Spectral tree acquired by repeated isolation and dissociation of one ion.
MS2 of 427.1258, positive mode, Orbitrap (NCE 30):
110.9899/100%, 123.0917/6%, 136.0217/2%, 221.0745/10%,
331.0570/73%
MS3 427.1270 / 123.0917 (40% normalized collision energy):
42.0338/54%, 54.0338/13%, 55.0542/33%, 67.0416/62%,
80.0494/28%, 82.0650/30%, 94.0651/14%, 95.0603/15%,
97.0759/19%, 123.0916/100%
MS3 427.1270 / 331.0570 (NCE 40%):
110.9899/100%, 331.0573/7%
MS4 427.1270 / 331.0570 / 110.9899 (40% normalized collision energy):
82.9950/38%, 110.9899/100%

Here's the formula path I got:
C21H23N4O2S2+, minus C14H12N2O2S2 gives C7H11N2+
C21H23N4O2S2+, minus C5H8N2 gives C16H15N2O2S2+, minus C11H12N2OS gives C5H3OS+
{"adduct": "[M+H]+", "formula": "C21H22N4O2S2", "smiles": "CCOc1cccc2sc(N(CCn3nc(C)cc3C)C(=O)c3cccs3)nc12"}
